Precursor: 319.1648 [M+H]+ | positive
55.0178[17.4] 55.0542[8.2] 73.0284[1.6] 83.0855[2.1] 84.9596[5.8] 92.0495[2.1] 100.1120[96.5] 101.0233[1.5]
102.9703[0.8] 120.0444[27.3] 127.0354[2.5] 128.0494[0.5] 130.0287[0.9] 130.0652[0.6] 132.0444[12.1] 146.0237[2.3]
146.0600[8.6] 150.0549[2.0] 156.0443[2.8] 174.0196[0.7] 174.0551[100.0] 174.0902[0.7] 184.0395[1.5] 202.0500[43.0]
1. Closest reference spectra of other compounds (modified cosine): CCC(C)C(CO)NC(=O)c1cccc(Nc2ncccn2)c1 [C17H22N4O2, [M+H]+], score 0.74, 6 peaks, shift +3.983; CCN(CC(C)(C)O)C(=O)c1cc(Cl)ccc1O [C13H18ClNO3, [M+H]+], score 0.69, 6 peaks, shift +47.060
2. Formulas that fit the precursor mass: C17H22N2O4 (-1.4 ppm), C12H22F4N2O3 (+2.7 ppm), C17H28ClFS (-2.8 ppm); 19 CHNOPSFCl formulas within 5 ppm
3. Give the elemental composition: C17H22N2O4
4. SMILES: O=C(O)CCC(=O)Nc1ccccc1C(=O)N1CCCCCC1
5. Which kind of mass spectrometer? Orbitrap ID-X
6. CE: NCE 60%
